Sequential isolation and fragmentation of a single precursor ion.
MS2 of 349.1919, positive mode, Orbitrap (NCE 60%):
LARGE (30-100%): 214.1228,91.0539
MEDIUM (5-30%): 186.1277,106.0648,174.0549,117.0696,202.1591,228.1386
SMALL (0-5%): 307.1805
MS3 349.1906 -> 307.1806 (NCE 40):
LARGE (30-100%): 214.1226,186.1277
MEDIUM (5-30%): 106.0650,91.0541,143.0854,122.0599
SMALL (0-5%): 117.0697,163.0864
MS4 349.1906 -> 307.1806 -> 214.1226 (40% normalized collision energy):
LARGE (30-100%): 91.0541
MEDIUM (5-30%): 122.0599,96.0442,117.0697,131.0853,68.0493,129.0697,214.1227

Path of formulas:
C22H25N2O2+ -(C2H2O)-> C20H23N2O+ -(C6H7N)-> C14H16NO+
Q: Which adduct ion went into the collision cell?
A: [M+H]+
Q: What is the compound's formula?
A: C22H24N2O2
Q: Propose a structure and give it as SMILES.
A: O=C1CC(N2CCC(Cc3ccccc3)CC2)C(=O)N1c1ccccc1
